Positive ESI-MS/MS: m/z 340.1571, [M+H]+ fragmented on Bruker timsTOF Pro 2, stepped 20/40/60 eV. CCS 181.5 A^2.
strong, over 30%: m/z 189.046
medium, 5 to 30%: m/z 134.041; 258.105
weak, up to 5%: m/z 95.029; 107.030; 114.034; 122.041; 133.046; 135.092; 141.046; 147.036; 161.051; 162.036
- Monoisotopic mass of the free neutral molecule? 339.1495
- What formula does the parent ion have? C18H19FN5O+
- Top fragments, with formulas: 258.105 C14H13FN3O+; 189.046 C10H6FN2O+
- formula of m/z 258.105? C14H13FN3O+
- Seeing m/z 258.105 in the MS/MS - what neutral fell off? C4H6N2
- What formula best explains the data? C18H18FN5O
- double_bond_equivalents: 12
- Which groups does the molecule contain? amide, benzene ring, pyrrolidine, pyrazole, aryl fluoride
- Proposed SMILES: Cn1cc(C2CCCN2C(=O)c2cnn(-c3ccccc3F)c2)cn1
- Name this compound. 4-{1-[1-(2-fluorophenyl)-1H-pyrazole-4-carbonyl]pyrrolidin-2-yl}-1-methyl-1H-pyrazole
